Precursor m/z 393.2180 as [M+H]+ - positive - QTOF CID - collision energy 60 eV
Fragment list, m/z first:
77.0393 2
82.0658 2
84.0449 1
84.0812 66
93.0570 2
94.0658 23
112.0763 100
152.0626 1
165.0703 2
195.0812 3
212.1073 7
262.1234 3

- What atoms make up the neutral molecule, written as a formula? C24H28N2O3
- Annotation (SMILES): CC(C)C(=O)N1CCC(C(=O)Nc2cccc(-c3ccc4c(c3)CCO4)c2)CC1
- Identify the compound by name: N-[3-(2,3-dihydro-1-benzofuran-5-yl)phenyl]-1-(2-methylpropanoyl)piperidine-4-carboxamide
